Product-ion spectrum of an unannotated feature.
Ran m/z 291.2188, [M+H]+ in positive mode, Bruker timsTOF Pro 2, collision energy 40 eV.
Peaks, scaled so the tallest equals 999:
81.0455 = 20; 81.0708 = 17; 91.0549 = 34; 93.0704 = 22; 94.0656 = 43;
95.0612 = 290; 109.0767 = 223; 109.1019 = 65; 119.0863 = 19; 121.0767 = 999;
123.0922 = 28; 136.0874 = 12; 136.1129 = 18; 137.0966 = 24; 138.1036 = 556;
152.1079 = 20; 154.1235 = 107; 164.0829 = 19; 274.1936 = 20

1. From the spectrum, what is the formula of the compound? C16H26N4O
2. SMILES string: NC1CCCCCCC1C(=O)N1CCCc2n[nH]cc2C1
